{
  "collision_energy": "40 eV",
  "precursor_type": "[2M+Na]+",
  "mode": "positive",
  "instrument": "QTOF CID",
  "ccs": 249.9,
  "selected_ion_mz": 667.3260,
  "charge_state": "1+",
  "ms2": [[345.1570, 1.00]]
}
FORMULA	C20H22N2O2
RDBE	11
